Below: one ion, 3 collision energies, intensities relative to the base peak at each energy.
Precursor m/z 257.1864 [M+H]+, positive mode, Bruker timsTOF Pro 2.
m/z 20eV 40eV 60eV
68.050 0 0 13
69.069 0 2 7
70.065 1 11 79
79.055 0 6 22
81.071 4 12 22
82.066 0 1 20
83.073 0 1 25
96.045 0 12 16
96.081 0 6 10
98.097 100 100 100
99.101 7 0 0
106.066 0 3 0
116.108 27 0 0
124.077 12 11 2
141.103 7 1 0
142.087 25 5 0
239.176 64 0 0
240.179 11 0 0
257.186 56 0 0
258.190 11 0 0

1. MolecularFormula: C13H24N2O3
2. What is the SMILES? CC1(O)CCCN(C(=O)NC2CCCOCC2)C1
